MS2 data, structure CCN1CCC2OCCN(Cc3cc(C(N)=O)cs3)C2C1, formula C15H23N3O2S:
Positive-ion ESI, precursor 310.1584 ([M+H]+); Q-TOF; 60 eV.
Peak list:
**> 30 %** 113.0062 140.0171
**5–30 %** 82.0660 85.0116 94.9956 97.0111 112.0221
**≤ 5 %** 72.0818 80.0505 96.0815 97.0891 98.0606 98.0970 110.0972 112.0762 122.9906
Ion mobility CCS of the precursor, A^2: 166.2
